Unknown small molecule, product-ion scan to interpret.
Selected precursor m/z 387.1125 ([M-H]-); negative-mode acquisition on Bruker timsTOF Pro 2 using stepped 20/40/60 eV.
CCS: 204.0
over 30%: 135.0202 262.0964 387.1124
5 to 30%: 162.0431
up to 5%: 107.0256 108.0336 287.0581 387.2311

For [M-H]- the neutral molecule weighs 387.1125 + 1.0073 = 388.1198.
We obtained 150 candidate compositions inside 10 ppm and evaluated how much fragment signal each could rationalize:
C19H13FN8O +0.4 ppm, 100%
C20H21ClN2O4 +2.0 ppm, 100%
C18H26ClO5P -2.2 ppm, 100%
C19H21N2O5P +2.5 ppm, 100%
Candidates C20H21ClN2O4 and C19H13FN8O explain the spectrum equally; C20H21ClN2O4 is correct (+2.0 ppm, RDBE 11).
The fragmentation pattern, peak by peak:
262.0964 C13H14N2O4-, loss of C7H6Cl
162.0431 C8H6N2O2-, loss of C12H14ClO2
135.0202 C6H3N2O2-, loss of C14H17ClO2
107.0256 C5H3N2O-, loss of C15H17ClO3
Here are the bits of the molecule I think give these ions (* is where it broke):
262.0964 *n1cc(NC(=O)C2CC(C)(C(=O)OC)C2)ccc1=O
135.0202 *C(=O)Nc1ccc(=O)n(*)c1
107.0256 *Nc1ccc(=O)n(*)c1
The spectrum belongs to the C20H21ClN2O4 compound COC(=O)C1(C)CC(C(=O)Nc2ccc(=O)n(Cc3ccc(Cl)cc3)c2)C1.
